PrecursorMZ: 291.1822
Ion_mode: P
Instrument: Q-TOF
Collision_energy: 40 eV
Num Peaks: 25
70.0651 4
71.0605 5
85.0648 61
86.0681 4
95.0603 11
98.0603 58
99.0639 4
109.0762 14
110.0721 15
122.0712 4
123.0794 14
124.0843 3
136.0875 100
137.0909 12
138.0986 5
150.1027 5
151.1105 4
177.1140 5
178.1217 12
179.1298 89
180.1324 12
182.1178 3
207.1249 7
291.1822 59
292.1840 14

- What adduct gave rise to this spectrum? [M+H]+
- Which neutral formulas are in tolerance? C15H22N4O2 (+2.2 ppm), C13H27N2O3P (-3.5 ppm), C14H27ClN2O2 (-4.1 ppm), C10H22F4N4O (+6.7 ppm), C14H26O6 (+6.8 ppm); 11 CHNOPSFCl formulas within 10 ppm
- Which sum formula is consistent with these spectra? C15H22N4O2
- Output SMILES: C1COC(C)(C(=O)N2CCN(c3ccnc(C)n3)CC2)C1
